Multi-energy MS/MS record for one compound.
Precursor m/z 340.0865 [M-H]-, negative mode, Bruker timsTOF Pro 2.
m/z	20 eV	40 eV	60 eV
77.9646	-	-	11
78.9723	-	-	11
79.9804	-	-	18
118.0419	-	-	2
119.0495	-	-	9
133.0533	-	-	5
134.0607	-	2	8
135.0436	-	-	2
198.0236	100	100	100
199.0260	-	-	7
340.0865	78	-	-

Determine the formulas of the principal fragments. 198.0236 C8H8NO3S-; 79.9804 H2NO2S-; 78.9723 HNO2S-; 77.9646 NO2S-
Anyone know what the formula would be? C15H19NO6S
2D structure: O=C(O)C1(CNS(=O)(=O)c2ccc3c(c2)CCO3)CCOCC1
